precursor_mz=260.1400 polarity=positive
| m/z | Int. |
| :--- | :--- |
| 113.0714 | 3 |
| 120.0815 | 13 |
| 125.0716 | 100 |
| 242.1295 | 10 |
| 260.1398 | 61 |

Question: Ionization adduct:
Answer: [M+H]+
Question: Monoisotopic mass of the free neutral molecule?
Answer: 259.1321
Question: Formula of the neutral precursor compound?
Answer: C14H17N3O2
Question: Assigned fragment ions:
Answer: 242.1295 C14H16N3O+, 125.0716 C6H9N2O+, 120.0815 C8H10N+
Question: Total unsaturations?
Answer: 8
Question: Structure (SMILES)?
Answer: Cc1cccc(NC(=O)Cn2cc(CCO)cn2)c1
Question: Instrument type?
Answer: Bruker timsTOF Pro 2
Question: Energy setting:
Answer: 20 eV
Question: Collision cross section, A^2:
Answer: 164.3
